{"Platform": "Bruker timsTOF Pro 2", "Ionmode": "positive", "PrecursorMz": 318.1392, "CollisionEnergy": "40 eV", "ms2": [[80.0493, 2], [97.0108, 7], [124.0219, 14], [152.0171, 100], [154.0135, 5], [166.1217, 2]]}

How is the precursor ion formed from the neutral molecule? [M+H]+
Give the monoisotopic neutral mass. 317.1310
Fragment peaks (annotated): 152.0171 C7H6NOS+; 124.0219 C6H6NS+
Formula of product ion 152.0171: C7H6NOS+
What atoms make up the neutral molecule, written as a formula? C15H19N5OS
Which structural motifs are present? amide; thiazole
Write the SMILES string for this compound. CC(C)c1nnc2n1CCN(C(=O)c1csc(C3CC3)n1)C2
